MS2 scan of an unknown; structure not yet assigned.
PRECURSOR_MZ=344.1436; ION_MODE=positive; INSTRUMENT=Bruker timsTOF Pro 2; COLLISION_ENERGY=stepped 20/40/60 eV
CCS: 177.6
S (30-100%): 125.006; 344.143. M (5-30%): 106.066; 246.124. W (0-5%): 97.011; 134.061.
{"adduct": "[M+H]+", "precursor_ion": "C18H22N3O2S+", "fragments": "246.124 C13H16N3O2+, 125.006 C6H5OS+, 106.066 C7H8N+", "formula": "C18H21N3O2S", "smiles": "CCc1cccnc1C(=O)N1CCN(C(=O)c2ccc(C)s2)CC1"}
